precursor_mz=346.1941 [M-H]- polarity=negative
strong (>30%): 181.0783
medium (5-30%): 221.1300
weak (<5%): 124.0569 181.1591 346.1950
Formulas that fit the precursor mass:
C21H30ClNO (-0.6 ppm), C19H26FN3O2 (+1.4 ppm), C18H31ClFNO2 (-3.9 ppm), C12H23F2N9O (+5.8 ppm), C16H27F6N (-9.8 ppm); 28 CHNOPSFCl formulas within 10 ppm
Formula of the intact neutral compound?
C19H26FN3O2
Peak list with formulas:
221.1300 C12H17N2O2-, 181.0783 C9H10FN2O-
Compound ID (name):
2-{[(1-{bicyclo[2.2.1]heptan-2-yl}ethyl)carbamoyl]amino}-N-(5-fluoro-2-methylphenyl)acetamide
Predicted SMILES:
c1(NC(=O)CNC(=O)NC(C)C2CC3CCC2C3)cc(F)ccc1C
Which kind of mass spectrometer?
Bruker timsTOF Pro 2
Energy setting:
20 eV
CCS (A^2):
185.2
